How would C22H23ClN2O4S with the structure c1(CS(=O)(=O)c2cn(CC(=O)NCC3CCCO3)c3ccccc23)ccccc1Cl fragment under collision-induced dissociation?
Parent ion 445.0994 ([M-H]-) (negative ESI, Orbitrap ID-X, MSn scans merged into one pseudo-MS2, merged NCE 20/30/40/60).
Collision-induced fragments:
63.9622:415 116.0502:93 125.0159:307 128.0504:353 131.0370:146 144.0450:252 179.0037:52 192.0117:529 193.0197:236 216.0817:92 217.0896:94 218.0973:999 254.0735:61 282.0587:261 318.0351:249 445.0986:329
